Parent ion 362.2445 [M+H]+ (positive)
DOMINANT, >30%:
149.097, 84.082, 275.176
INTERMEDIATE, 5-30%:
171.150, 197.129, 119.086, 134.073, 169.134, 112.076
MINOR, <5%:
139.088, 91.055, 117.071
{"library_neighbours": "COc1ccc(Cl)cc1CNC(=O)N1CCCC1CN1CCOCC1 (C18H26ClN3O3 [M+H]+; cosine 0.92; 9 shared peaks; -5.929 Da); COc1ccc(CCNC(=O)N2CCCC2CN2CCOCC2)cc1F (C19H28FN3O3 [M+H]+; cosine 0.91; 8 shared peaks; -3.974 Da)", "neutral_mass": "361.2365", "candidate_formulas": "C20H31N3O3 (+1.9 ppm), C18H36NO4P (-2.7 ppm), C10H29F2N9O3 (+3.0 ppm), C14H32N7O2P (+4.7 ppm), C17H32F5NO (-8.8 ppm); 20 CHNOPSFCl formulas within 10 ppm", "formula": "C20H31N3O3", "precursor_ion": "C20H32N3O3+", "fragments": "275.176 C16H23N2O2+, 197.129 C10H17N2O2+, 171.150 C9H19N2O+, 149.097 C10H13O+, 84.082 C5H10N+", "smiles": "COc1ccc(C)cc1CCNC(=O)N1CCCC1CN1CCOCC1", "instrument": "Bruker timsTOF Pro 2", "collision_energy": "40 eV", "ccs": "184.7"}
